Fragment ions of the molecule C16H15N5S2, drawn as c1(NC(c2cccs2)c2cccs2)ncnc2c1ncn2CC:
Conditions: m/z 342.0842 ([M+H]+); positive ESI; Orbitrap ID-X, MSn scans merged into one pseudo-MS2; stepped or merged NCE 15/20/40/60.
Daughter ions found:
178.9984; 100% "C9H7S2+",
258.0807; 35% "C12H12N5S+",
135.0262; 26%,
91.0541; 17%,
44.9794; 14%,
134.0184; 10%,
147.0262; 4%,
121.0106; 4%
